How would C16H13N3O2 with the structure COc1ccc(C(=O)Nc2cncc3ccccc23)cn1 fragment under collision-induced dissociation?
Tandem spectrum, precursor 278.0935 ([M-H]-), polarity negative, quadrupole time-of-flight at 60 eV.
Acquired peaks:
[76.019 ... 96 C5H2N-, 93.022 ... 100 C5H3NO-, 108.047 ... 20 C6H6NO-, 141.046 ... 72 C9H5N2-, 144.046 ... 17, 179.061 ... 16, 191.061 ... 10, 208.063 ... 14, 219.055 ... 14, 220.057 ... 9, 234.069 ... 18 C14H8N3O-, 262.063 ... 77 C15H8N3O2-]
Ion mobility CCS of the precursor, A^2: 166.2
